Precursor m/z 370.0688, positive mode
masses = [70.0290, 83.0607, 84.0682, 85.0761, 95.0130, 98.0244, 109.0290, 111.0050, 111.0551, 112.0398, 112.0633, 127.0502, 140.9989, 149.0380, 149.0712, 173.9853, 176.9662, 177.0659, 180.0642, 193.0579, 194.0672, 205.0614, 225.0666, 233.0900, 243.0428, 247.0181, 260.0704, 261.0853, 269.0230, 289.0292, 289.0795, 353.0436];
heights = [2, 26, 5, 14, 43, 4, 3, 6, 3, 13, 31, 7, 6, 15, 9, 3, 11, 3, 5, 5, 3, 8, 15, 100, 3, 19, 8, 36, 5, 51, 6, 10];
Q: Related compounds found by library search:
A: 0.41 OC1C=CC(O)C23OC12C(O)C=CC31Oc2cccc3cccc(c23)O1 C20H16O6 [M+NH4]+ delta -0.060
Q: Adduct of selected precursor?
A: [M+H]+
Q: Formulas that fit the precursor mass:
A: C17H20ClNO2S2 (-2.4 ppm), C12H14F3N3O5S (+2.4 ppm), C10H21Cl2NO9 (+5.9 ppm), C15H17ClN3O4P (-8.1 ppm), C23H15NS2 (-8.3 ppm); 145 CHNOPSFCl formulas within 10 ppm
Q: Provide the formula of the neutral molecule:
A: C12H14F3N3O5S
Q: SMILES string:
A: NC(=O)c1ccc(S(=O)(=O)N2CCN(C(=O)CC(F)(F)F)CC2)o1
Q: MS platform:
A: Bruker timsTOF Pro 2
Q: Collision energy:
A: 40 eV
Q: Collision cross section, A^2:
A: 167.6
